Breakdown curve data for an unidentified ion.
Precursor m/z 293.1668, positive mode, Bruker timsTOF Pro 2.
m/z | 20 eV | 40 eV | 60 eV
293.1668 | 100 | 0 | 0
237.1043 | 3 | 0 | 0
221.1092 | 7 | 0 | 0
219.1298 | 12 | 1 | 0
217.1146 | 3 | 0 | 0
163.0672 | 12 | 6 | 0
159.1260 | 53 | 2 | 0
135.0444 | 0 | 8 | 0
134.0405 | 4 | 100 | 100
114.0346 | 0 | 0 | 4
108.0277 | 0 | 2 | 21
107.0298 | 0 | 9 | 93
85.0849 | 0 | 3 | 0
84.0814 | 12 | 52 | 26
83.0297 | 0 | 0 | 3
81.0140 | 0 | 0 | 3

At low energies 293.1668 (C16H22FN2O2+) dominates the spectrum; 134.0405 (C8H5FN+) does so at high energies.
1. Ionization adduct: [M+H]+
2. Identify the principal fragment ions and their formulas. 219.1298 C13H16FN2+; 163.0672 C9H8FN2+; 159.1260 C8H17NO2+; 134.0405 C8H5FN+; 107.0298 C7H4F+; 84.0814 C5H10N+
3. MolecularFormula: C16H21FN2O2
4. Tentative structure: COCC1CN(Cc2ccc(C#N)c(F)c2)CC(C)(C)O1
